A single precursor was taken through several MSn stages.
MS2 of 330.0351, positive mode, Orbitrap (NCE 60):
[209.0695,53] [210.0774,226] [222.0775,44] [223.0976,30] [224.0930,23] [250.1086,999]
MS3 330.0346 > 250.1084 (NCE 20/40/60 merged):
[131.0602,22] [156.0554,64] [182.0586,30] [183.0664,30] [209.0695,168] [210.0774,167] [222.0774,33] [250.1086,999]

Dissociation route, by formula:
C14H13BrN5+ -(BrH)-> C14H12N5+
ADDUCT: [M+H]+
FORMULA: C14H12BrN5
SMILES: Brc1ccccc1Nc1ncnc2c1ncn2C1CC1
